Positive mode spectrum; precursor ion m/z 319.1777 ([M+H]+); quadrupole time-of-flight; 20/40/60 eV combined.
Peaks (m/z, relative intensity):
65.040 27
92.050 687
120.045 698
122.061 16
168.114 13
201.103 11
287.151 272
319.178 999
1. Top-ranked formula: C16H22N4O3
2. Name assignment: (3aR,7aS)-1-(2-methoxyethyl)-5-(2-methylpyridine-3-carbonyl)-octahydro-1H-imidazo[4,5-c]pyridin-2-one
3. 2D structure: COCCN1C(=O)NC2CN(C(=O)c3cccnc3C)CCC21
